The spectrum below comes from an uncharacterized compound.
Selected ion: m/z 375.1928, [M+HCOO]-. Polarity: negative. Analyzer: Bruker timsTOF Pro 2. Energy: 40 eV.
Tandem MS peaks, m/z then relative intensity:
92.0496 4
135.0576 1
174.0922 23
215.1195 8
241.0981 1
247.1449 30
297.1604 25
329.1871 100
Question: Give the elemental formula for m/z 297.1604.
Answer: C18H21N2O2-
Question: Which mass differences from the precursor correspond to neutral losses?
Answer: CH2O2 (formic acid from the adduct) to 329.1871
Question: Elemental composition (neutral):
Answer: C19H26N2O3
Question: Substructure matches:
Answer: amide, methoxy, benzene ring
Question: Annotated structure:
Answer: COC(C)(CNC(=O)c1cccc(NC(=O)C2CC2C)c1)C1CC1
Question: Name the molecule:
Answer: N-(2-cyclopropyl-2-methoxypropyl)-3-(2-methylcyclopropaneamido)benzamide
